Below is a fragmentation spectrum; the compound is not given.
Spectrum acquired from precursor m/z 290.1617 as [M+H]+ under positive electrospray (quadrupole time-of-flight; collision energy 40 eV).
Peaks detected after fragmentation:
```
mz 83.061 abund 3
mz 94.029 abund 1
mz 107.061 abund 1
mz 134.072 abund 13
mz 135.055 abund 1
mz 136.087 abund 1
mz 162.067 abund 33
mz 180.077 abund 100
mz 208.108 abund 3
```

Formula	C14H19N5O2
Smiles	CCOC(=O)c1cnc(NCCn2ccnc2C)nc1C
